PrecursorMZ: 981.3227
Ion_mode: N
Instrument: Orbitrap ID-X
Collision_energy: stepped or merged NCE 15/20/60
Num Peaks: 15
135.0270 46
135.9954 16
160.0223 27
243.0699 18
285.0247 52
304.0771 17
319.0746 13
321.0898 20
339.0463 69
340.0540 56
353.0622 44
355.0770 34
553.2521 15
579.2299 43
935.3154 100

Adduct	[M+HCOO]-
Formula	C48H54Cl2N10O2S2
Smiles	Cc1sc2c(c1C)C(c1ccc(Cl)cc1)=NC(CC(=O)NCCCCCCCCCCNC(=O)CC1N=C(c3ccc(Cl)cc3)c3c(sc(C)c3C)-n3c(C)nnc31)c1nnc(C)n1-2
